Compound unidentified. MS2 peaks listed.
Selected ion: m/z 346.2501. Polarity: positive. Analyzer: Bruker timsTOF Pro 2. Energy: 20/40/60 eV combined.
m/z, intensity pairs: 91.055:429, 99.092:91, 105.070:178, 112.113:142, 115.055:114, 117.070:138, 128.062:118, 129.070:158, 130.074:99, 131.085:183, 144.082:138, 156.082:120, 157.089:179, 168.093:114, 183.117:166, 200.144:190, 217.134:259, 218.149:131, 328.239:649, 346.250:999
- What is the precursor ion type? [M+H]+
- Neutral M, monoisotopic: 345.2416
- What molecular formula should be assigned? C20H31N3O2
- Which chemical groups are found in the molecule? amide; alcohol; tertiary amine; benzene ring; piperazine
- Top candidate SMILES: CN1CCN(Cc2ccc(C(=O)N(CC(C)(C)O)C3CC3)cc2)CC1
